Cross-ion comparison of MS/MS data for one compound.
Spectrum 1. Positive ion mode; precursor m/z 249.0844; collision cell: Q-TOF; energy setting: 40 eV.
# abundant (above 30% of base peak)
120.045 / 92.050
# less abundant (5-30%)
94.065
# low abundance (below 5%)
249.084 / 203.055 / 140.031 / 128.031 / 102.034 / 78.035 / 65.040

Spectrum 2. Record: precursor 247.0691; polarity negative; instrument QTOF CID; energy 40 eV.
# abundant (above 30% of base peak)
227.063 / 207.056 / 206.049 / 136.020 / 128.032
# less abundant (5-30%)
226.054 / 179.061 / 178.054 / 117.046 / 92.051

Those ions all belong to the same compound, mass 248.0771 from 249.0844 as [M+H]+, 248.0764 from 247.0691 as [M-H]-.
1. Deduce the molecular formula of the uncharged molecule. C13H10F2N2O
2. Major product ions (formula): from the [M+H]+ precursor, 120.045 C7H6NO+; 94.065 C6H8N+; 92.050 C6H6N+
3. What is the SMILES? Cc1ncccc1C(=O)Nc1cccc(F)c1F
